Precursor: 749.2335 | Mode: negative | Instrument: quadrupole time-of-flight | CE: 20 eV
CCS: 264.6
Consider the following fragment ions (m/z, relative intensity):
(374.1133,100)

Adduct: [2M-H]-
Formula: C21H17N3O4
